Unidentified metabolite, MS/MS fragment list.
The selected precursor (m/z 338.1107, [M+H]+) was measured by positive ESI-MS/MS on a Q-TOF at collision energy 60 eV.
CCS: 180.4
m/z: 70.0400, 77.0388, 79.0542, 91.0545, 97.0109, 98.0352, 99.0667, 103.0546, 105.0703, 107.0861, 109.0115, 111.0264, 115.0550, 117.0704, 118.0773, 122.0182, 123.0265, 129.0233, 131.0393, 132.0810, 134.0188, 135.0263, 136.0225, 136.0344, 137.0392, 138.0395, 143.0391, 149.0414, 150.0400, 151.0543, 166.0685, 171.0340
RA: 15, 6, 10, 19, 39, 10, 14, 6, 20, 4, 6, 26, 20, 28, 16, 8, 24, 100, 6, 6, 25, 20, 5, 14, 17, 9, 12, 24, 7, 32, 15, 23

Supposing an [M+H]+ ion, M works out to 338.1107 - 1.0073 = 337.1034 Da.
71 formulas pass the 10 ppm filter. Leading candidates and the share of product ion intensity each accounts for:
C14H19N5OS2 +1.0 ppm, 97%
C13H21ClFN3O2S +2.1 ppm, 87%
C11H20FN5O2S2 -2.4 ppm, 96%
C9H14F3N9S -3.2 ppm, 97%
C11H17F2N5O3S +4.2 ppm, 94%
Peak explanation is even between C14H19N5OS2 and C9H14F3N9S. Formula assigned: C14H19N5OS2 (+1.0 ppm, RDBE 8).
Breaking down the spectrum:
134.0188 C8H6S+, loss of C6H14N5OS
129.0233 C3H5N4S+, loss of C11H15NOS
123.0265 C7H7S+, loss of C7H13N5OS
111.0264 C6H7S+, loss of C8H13N5OS
97.0109 C5H5S+, loss of C9H15N5OS
Structural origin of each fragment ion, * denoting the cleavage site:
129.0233 *Sc1nnc(N)n1C
123.0265 *c1sccc1C(*)CC
111.0264 *CCc1sccc1*
97.0109 *Cc1sccc1*
Structure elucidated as CCC1c2ccsc2CCN1C(=O)CSc1nnc(N)n1C; its formula is C14H19N5OS2.
